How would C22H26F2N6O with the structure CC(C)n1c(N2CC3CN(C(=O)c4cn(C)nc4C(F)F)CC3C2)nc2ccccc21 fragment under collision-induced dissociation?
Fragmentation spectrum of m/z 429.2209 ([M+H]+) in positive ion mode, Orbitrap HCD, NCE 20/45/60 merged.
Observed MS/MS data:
429.2208, 100.0 C22H27F2N6O+; 159.0362, 49.0 C6H5F2N2O+; 347.1611, 43.5 C19H19N6O+; 141.0455, 19.1 C6H6FN2O+; 389.2081, 17.7 C22H25N6O+; 238.1087, 13.2; 387.1741, 8.7 C19H21F2N6O+; 266.1039, 6.7; 304.1196, 6.5; 209.0823, 4.7; 159.0915, 3.6 C10H11N2+; 280.1199, 3.6; 254.1034, 3.2; 319.1676, 2.8; 239.0931, 2.4; 109.0757, 2.2 C6H9N2+
